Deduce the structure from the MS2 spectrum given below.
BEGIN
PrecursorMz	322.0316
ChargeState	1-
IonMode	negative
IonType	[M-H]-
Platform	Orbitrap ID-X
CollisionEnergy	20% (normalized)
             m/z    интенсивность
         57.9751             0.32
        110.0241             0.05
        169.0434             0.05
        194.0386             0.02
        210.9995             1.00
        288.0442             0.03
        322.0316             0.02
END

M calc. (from [M-H]-): 322.0316 + 1.0073 = 323.0389 Da
My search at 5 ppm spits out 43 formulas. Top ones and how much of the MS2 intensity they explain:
C8H14ClN7OS2 -0.3 ppm, 100%
C10H11F2N3O5S +0.4 ppm, 100%
C11H15FNO5PS -1.2 ppm, 100%
C13H13N3O3S2 -3.0 ppm, 100%
C7H12F3N3O6S -3.1 ppm, 100%
Equal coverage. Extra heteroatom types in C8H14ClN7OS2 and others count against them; C13H13N3O3S2 stands (-3.0 ppm, RDBE 9).
Fragment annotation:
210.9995 C8H7N2OS2-, loss of C5H5NO2
169.0434 C7H9N2OS-, loss of C6H3NO2S
110.0241 C5H4NO2-, loss of C8H8N2OS2
57.9751 CNS-, loss of C12H12N2O3S
Possible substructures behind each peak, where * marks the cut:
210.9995 *C(=S)Nc1sc(C)c(C)c1C(N)=O
169.0434 *Nc1sc(C)c(C)c1C(N)=O
110.0241 *NC(=O)c1ccco1
It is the C13H13N3O3S2 compound drawn as Cc1sc(NC(=S)NC(=O)c2ccco2)c(C(N)=O)c1C.
